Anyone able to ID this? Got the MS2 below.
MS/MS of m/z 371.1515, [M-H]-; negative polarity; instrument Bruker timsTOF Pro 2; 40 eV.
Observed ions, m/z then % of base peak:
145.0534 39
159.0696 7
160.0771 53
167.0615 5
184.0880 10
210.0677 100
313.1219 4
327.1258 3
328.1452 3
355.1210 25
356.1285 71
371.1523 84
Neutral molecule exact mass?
372.1586
Report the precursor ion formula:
C22H19N4O2-
Assign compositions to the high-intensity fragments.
356.1285 C21H16N4O2-, 210.0677 C12H8N3O-, 160.0771 C10H10NO-
Chemical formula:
C22H20N4O2
Substructure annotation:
amide; lactam; aniline nitrogen; benzene ring; pyridine
Identify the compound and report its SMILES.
n1ccc(Nc2ccc(NC(=O)c3ccc4c(c3)C(C)(C)C(=O)N4)cc2)cc1
